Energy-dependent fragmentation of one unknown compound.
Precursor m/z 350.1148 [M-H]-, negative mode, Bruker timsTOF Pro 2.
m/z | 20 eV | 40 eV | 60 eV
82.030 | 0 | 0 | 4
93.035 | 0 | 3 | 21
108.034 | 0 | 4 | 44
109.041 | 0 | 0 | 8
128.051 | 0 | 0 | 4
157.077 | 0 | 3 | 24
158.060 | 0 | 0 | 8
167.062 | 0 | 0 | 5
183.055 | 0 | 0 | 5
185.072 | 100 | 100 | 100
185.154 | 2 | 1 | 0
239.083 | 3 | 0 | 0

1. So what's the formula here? C19H17N3O4
2. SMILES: O=C(CCNC(=O)c1ccco1)Nc1cccnc1Oc1ccccc1
3. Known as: 3-[(furan-2-yl)formamido]-N-(2-phenoxypyridin-3-yl)propanamide
